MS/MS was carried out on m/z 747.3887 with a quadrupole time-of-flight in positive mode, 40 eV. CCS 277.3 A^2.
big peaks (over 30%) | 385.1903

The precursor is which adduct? [2M+Na]+. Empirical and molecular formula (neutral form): C23H26N2O2.
